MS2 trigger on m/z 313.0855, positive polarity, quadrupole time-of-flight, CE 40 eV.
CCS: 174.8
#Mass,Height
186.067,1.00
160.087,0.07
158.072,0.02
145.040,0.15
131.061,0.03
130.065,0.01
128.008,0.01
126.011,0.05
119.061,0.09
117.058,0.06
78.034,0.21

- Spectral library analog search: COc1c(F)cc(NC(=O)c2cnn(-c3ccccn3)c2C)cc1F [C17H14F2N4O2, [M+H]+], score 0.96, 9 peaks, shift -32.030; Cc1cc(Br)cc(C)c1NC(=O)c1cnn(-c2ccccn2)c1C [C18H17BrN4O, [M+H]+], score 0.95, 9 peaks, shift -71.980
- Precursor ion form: [M+H]+
- Formulas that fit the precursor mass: C16H13ClN4O (+1.4 ppm), C14H9FN6O2 (+3.6 ppm), C14H17FN2OS2 (+5.1 ppm), C14H17O6P (+6.2 ppm), C12H19Cl2FN2O2 (-8.1 ppm); 69 CHNOPSFCl formulas within 10 ppm
- Top-ranked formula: C16H13ClN4O
- Compound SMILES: c1cccc(-n2ncc(C(=O)Nc3ccccc3Cl)c2C)n1
